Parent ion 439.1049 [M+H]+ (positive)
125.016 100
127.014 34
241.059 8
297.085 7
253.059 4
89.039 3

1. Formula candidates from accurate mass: C18H21F3O7S (+3.7 ppm), C21H18ClF3N2O3 (+4.2 ppm), C18H20Cl2F4N4 (-5.7 ppm), C18H19ClN4O7 (+7.8 ppm), C16H15FN6O8 (+9.3 ppm); 309 CHNOPSFCl formulas within 10 ppm
2. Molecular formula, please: C21H18ClF3N2O3
3. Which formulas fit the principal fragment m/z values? 241.059 C11H8F3N2O+
4. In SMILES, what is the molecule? O=c1c(C(F)(F)F)cc(-c2ccccc2)nn1CC(O)COCc1ccccc1Cl
5. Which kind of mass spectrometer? Bruker timsTOF Pro 2
6. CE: 40 eV
7. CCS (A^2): 188.0
